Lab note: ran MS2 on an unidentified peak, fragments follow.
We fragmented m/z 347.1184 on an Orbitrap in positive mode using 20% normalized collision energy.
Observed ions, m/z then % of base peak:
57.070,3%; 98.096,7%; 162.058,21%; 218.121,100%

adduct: [M+H]+
formula: C15H23ClN2O3S
smiles: CC(C)CS(=O)(=O)N1CCC(COc2ccncc2Cl)CC1
